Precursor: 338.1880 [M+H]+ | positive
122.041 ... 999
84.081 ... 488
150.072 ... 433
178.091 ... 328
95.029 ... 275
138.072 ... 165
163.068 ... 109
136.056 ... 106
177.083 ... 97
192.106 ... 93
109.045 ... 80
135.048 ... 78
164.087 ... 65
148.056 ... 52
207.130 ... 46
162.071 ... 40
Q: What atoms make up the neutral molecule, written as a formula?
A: C17H24FN3O3
Q: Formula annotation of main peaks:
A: 178.091 C10H11FN2+, 163.068 C9H8FN2+, 150.072 C9H9FN+, 138.072 C8H9FN+, 136.056 C8H7FN+, 122.041 C7H5FN+, 95.029 C6H4F+, 84.081 C5H10N+
Q: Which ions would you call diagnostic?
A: 109.045 = fluorobenzyl
Q: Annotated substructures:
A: carboxylic acid, amide, tertiary amine, aniline nitrogen, benzene ring, piperazine, aryl fluoride
Q: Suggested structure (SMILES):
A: N1(c2ccc(F)cc2)CCN(C(C)C(=O)N(C)C(C)C(=O)O)CC1
Q: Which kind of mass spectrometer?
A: Bruker timsTOF Pro 2
Q: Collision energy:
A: 60 eV
Q: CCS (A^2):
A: 181.7
